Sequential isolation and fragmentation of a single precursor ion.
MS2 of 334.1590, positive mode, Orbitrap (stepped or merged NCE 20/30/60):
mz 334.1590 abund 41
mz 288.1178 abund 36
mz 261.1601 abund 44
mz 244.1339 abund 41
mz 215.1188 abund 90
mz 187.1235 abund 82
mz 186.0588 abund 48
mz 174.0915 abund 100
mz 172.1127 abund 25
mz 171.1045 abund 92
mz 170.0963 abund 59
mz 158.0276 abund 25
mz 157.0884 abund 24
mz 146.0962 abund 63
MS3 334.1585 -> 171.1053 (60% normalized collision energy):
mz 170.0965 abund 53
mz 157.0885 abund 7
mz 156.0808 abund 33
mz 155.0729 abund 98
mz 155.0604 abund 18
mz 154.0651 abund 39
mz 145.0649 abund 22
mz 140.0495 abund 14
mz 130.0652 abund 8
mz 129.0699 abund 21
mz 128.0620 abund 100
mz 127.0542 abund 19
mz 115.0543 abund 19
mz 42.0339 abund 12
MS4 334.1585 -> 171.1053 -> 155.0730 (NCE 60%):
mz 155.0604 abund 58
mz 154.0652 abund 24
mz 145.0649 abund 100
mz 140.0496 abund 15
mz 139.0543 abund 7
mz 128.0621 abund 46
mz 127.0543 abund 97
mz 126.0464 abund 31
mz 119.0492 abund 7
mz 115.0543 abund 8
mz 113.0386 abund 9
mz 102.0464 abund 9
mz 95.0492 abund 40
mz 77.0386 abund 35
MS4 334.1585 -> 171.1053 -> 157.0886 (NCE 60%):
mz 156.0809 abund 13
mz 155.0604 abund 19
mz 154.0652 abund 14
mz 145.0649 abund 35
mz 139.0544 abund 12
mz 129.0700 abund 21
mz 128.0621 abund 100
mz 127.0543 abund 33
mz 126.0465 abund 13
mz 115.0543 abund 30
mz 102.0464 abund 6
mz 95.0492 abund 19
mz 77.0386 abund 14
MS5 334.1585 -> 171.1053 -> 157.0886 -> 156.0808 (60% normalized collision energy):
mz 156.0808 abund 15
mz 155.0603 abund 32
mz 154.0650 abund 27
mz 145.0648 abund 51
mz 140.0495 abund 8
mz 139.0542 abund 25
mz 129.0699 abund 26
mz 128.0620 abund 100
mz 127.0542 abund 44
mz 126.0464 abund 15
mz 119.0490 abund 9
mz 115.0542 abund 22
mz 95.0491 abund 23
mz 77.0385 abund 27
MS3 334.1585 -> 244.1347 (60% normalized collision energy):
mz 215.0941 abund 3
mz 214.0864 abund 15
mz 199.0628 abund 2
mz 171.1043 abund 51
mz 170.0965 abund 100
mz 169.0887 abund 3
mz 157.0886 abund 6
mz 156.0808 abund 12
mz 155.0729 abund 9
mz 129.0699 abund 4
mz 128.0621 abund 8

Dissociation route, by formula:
C17H24N3O2S+ -(C5H11N2O2S)-> C12H13N+ -(CH4)-> C11H9N+
C17H24N3O2S+ -(C5H11N2O2S)-> C12H13N+ -(CH2)-> C11H11N+ -(H)-> C11H10N+
C17H24N3O2S+ -(C2H6N2S)-> C15H18NO2+
Adduct	[M+H]+
Formula	C17H23N3O2S
Smiles	CCOC(=O)C1=C(C)NC(SC)=NC1c1ccc(N(C)C)cc1
Name	ethyl 4-[4-(dimethylamino)phenyl]-6-methyl-2-(methylsulfanyl)-1,4-dihydropyrimidine-5-carboxylate
